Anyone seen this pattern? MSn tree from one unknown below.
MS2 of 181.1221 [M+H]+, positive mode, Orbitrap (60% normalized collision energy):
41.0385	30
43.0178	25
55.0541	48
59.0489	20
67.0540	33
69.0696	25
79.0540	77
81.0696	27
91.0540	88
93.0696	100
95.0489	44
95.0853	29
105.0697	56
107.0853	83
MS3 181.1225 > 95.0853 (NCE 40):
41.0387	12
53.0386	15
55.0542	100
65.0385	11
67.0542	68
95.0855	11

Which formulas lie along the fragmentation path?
C11H17O2+ -(C4H6O2)-> C7H11+
- Which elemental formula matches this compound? C11H16O2
- Structural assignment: CC1(C)CCCC2(C)OC(=O)C=C12
- Substance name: Dihydroactinidiolide
